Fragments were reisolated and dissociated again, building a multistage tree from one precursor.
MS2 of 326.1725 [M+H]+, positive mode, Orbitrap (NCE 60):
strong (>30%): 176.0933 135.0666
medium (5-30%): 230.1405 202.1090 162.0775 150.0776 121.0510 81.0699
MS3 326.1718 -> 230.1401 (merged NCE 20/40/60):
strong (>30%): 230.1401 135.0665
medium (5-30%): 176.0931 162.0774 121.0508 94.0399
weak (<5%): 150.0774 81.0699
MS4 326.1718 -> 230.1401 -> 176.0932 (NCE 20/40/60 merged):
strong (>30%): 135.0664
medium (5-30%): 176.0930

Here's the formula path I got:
C16H20N7O+ -(C4H4N2O)-> C12H16N5+ -(C4H6)-> C8H10N5+
Formula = C16H19N7O
Smiles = Cc1nnc2c(N3CCCC(COc4ncccn4)C3)nccn12
